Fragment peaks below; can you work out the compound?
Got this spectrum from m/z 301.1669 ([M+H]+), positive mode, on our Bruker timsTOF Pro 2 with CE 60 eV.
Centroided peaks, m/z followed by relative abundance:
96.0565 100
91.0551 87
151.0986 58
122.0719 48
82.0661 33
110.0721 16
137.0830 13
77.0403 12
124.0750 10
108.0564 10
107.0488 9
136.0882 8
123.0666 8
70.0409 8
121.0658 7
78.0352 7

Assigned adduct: [M+H]+. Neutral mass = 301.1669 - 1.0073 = 300.1596 Da.
The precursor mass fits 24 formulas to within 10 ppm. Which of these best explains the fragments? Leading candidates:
C13H21FN4O3 -0.5 ppm, 100%
C9H20N10S +1.0 ppm, 100%
C16H20N4O2 +3.3 ppm, 100%
C11H21ClN8 +6.2 ppm, 100%
C9H20N10S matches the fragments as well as C16H20N4O2; still, the formula is C16H20N4O2 (+3.3 ppm, RDBE 9).
Fragment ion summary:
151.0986 C7H11N4+, loss of C9H10O2
122.0719 C6H8N3+, loss of C10H13NO2
96.0565 C4H6N3+, loss of C12H15NO2
91.0551 C7H7+, loss of C9H14N4O2
82.0661 C5H8N+, loss of C11H13N3O2
Correct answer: Cc1ccc(OCC(=O)N2CCC(c3nnc[nH]3)CC2)cc1 with formula C16H20N4O2
